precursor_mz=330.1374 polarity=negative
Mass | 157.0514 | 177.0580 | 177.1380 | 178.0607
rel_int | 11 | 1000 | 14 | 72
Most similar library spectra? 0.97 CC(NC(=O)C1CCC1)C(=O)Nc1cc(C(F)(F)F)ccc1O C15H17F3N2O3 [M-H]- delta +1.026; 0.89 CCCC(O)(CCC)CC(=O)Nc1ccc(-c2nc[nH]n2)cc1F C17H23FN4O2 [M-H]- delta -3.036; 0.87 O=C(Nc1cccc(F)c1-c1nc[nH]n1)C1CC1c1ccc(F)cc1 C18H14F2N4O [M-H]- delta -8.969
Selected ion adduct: [M-H]-
What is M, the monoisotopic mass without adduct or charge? 331.1445
Formula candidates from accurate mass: C16H18FN5O2 (+0.7 ppm), C17H22N3O2P (-0.9 ppm), C11H21F4N5S (-2.1 ppm), C14H23FN3O3P (-4.3 ppm), C11H24F2N3O4P (-7.8 ppm); 42 CHNOPSFCl formulas within 10 ppm
Formula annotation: C16H18FN5O2
Note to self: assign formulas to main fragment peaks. 177.0580 C8H6FN4-
In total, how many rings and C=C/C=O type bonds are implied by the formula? 10
What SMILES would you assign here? O=C(CCCNC(=O)C1CC1)Nc1nc(-c2ccccc2F)n[nH]1
Which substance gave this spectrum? 4-(cyclopropylformamido)-N-[3-(2-fluorophenyl)-1H-1,2,4-triazol-5-yl]butanamide
Which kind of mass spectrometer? Bruker timsTOF Pro 2
CE: 40 eV
Collision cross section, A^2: 178.9
